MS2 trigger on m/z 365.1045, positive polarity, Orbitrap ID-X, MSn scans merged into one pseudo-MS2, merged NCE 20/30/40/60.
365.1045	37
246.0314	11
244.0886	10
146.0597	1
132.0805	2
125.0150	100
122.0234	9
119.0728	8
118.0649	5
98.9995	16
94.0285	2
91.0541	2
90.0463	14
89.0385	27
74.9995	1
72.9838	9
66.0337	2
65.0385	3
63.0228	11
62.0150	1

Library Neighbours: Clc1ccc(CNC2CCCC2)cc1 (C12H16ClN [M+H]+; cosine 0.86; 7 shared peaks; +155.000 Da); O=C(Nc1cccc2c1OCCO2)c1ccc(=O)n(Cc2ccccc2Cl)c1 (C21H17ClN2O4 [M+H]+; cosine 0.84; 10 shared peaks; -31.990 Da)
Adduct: [M+H]+
Neutral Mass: 364.0979
Candidate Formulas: C10H24N2O8S2 (-0.5 ppm), C11H14F6N4O3 (+0.6 ppm), C21H17ClN2O2 (-1.7 ppm), C13H14FN8O2P (+3.0 ppm), C16H14F2N4O4 (-3.0 ppm); 67 CHNOPSFCl formulas within 5 ppm
Formula: C21H17ClN2O2
Fragments: 246.0314 C13H9ClNO2+, 125.0150 C7H6Cl+, 122.0234 C6H4NO2+, 119.0728 C8H9N+, 118.0649 C8H8N+, 90.0463 C7H6+, 89.0385 C7H5+
Diagnostic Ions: 125.0150 = chlorobenzyl; 91.0541 = benzyl/tropylium
Rdbe: 14
Groups: amide, benzene ring, pyridine, aryl chloride
Smiles: C(=O)(c1ccc(=O)n(Cc2ccccc2Cl)c1)N1CCc2ccccc21
